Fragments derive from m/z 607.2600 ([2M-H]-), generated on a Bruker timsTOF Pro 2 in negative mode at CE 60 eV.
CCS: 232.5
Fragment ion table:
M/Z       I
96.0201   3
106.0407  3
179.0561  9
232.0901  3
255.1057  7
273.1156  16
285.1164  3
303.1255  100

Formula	C15H17FN4O2
Smiles	CCc1ccc(F)cc1C(=O)NC1CCOC1c1ncn[nH]1
